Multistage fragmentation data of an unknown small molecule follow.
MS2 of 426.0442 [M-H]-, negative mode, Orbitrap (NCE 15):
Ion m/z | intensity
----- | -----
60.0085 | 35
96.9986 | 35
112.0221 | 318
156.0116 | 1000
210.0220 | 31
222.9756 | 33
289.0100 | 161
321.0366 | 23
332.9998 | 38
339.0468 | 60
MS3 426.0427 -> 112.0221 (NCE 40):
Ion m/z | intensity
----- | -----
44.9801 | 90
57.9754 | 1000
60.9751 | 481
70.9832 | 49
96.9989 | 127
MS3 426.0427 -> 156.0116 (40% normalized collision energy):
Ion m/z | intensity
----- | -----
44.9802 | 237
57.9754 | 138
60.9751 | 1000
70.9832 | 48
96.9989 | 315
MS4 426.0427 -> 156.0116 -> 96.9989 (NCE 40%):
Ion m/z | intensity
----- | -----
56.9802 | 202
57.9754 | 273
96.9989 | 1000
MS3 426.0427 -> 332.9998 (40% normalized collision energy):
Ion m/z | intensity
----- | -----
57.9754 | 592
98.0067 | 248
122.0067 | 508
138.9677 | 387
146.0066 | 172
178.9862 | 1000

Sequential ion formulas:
C16H16N3O7S2- -(C11H10N2O7S)-> C5H6NS-
C16H16N3O7S2- -(C10H10N2O5S)-> C6H6NO2S- -(C2H3O2)-> C4H3NS-
C16H16N3O7S2- -(C2H7NO3)-> C14H9N2O4S2-
FORMULA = C16H17N3O7S2
CLASS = Beta lactams
SMILES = COC1(NC(=O)Cc2cccs2)C(=O)N2C(C(=O)O)=C(COC(N)=O)CSC21
NAME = cefoxitin
